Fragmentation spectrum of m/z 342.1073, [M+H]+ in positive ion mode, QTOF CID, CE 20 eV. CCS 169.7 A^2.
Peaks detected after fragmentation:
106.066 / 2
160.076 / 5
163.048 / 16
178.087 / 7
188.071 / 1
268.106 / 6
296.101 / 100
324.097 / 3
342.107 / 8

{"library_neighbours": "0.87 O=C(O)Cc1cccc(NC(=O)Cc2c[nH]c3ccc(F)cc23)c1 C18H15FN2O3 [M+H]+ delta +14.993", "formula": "C15H14F3N3O3", "fragments": "296.101 C14H13F3N3O+, 268.106 C13H13F3N3+, 178.087 C10H12NO2+, 163.048 C6H6F3N2+, 160.076 C10H10NO+", "smiles": "CC(C(=O)Nc1cccc(CC(=O)O)c1)n1ccc(C(F)(F)F)n1"}
